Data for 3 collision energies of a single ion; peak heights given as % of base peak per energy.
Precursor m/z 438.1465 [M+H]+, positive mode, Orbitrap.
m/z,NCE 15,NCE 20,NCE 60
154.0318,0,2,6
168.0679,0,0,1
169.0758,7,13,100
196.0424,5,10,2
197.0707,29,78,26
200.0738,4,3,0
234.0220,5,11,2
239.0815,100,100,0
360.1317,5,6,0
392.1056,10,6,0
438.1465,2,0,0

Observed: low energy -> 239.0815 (C14H11N2O2+) base peak; high energy -> 169.0758 (C11H9N2+) base peak.
1. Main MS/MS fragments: 239.0815 C14H11N2O2+, 234.0220 C11H8NO3S+, 197.0707 C12H9N2O+, 169.0758 C11H9N2+
2. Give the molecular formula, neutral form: C23H23N3O4S
3. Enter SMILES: CCOC(=O)c1c(NC(=O)CC2Nc3cccc4cccc(c34)NC2=O)sc(C)c1C
